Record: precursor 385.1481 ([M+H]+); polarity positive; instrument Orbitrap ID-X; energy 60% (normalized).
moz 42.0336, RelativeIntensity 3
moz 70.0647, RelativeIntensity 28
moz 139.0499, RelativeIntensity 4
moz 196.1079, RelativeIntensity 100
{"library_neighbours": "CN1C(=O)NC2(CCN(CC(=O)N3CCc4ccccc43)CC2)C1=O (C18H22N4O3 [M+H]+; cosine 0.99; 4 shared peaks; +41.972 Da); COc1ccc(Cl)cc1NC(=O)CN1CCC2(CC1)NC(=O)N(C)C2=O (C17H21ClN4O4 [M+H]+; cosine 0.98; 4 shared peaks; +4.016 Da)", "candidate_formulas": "C17H19F3N4O3 (-0.3 ppm), C16H27Cl2F5 (-0.5 ppm), C14H23ClF6N2O (+1.3 ppm); 63 CHNOPSFCl formulas within 5 ppm", "formula": "C17H19F3N4O3", "fragments": "196.1079 C9H14N3O2+, 139.0499 C6H7N2O2+, 70.0647 C4H8N+", "rdbe": "9", "smiles": "c1cccc(NC(=O)CN2CCC3(CC2)NC(=O)N(C)C3=O)c1C(F)(F)F"}
